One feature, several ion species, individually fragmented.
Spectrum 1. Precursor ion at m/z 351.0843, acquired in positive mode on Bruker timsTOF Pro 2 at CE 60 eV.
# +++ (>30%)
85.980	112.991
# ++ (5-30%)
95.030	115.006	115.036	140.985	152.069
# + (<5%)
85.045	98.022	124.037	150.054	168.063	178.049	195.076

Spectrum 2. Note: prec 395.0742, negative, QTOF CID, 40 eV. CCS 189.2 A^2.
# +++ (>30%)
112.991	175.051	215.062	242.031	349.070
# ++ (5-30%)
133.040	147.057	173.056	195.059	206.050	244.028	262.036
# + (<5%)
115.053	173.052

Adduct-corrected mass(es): 350.0770 from 351.0843 as [M+H]+, 350.0760 from 395.0742 as [M+HCOO]-.
1. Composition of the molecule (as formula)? C13H14ClF3N4O2
2. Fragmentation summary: from the [M+HCOO]- precursor, 349.070 C13H13ClF3N4O2-; 262.036 C10H8ClF3N3-; 147.057 C8H7N2O-; 112.991 C4H2ClN2-
3. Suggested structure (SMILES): CC(=O)NC1CCC(C(F)(F)F)N(C(=O)c2ncncc2Cl)C1
